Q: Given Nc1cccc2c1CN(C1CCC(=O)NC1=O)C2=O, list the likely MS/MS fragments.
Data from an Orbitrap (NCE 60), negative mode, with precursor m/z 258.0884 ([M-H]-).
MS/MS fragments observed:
MID, 5-30%: 212.0583, 132.0449, 167.0609, 147.0556, 112.0398
HIGH, >30%: 41.9981, 70.0293, 159.0557, 145.0401, 213.0662, 117.0453
